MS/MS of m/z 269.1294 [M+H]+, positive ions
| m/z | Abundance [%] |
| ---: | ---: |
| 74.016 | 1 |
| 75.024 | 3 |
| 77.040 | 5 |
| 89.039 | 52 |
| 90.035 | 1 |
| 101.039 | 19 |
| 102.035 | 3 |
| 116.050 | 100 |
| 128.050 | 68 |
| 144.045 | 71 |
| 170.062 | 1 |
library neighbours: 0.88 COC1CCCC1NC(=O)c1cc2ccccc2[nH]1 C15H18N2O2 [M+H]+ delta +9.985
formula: C16H16N2O2
fragments: 144.045 C9H6NO+; 128.050 C9H6N+; 116.050 C8H6N+; 77.040 C6H5+
smiles: C=CCN(CC=C)C(=O)c1c(O)cnc2ccccc12
instrument: Bruker timsTOF Pro 2
collision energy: 60 eV
ccs: 159.2
